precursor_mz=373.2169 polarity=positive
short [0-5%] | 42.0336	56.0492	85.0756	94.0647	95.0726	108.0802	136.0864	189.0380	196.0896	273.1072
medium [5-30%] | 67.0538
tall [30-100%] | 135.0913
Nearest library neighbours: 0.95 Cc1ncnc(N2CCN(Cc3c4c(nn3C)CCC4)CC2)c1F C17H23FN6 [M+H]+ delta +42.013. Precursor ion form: [M+H]+. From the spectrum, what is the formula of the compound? C19H28N6S. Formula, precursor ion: C19H29N6S+. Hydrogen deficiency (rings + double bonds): 9. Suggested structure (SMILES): S(C)c1nc(C)c(C)c(N2CCN(Cc3c4c(nn3C)CCC4)CC2)n1. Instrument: Orbitrap ID-X. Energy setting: NCE 60.
